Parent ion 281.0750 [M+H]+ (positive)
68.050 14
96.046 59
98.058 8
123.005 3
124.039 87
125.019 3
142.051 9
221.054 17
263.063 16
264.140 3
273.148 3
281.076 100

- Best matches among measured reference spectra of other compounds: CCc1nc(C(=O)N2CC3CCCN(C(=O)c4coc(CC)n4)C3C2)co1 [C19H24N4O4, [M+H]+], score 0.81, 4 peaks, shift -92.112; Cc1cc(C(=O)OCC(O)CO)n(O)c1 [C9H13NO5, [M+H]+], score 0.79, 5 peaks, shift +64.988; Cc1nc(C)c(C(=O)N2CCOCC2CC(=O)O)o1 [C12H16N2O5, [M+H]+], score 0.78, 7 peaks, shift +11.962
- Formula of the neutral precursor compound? C10H11F3N2O4
- Which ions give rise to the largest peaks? 263.063 C10H10F3N2O3+; 221.054 C8H8F3N2O2+; 124.039 C6H6NO2+
- Functional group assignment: carboxylic acid; amide; trifluoromethyl
- Identify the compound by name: 3-[(2,4-dimethyl-1,3-oxazol-5-yl)formamido]-4,4,4-trifluorobutanoic acid
- Can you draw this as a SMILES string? Cc1nc(C)c(C(=O)NC(CC(=O)O)C(F)(F)F)o1
- Instrument: Bruker timsTOF Pro 2
- CE: stepped 20/40/60 eV
